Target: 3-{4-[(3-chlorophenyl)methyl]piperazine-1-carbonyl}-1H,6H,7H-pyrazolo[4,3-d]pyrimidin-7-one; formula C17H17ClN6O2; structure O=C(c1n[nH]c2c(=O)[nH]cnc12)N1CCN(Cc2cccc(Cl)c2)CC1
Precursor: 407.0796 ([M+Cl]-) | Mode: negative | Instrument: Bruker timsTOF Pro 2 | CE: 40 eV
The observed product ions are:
m=105.010 h=11
m=148.037 h=14
m=148.052 h=3
m=161.011 h=88 C6HN4O2-
m=328.091 h=16
m=328.098 h=44
m=371.015 h=5
m=371.102 h=100 C17H16ClN6O2-
m=372.116 h=8 C17H17ClN6O2-
